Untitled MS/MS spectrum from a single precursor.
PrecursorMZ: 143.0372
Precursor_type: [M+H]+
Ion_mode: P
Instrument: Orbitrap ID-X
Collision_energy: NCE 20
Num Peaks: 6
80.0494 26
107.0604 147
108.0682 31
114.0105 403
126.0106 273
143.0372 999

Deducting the [M+H]+ adduct from the precursor gives 143.0372 - 1.0073 = 142.0299 Da.
A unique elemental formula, C6H7ClN2, is obtained at 5 ppm (+1.0 ppm; RDBE 4).
Interpreting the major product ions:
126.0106 C6H5ClN+, loss of ammonia (H3N)
114.0105 C5H5ClN+, loss of CH3N
108.0682 C6H8N2+, loss of a chlorine radical (Cl)
107.0604 C6H7N2+, loss of hydrogen chloride (ClH)
Solution: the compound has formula C6H7ClN2 and SMILES NCc1ccnc(Cl)c1.
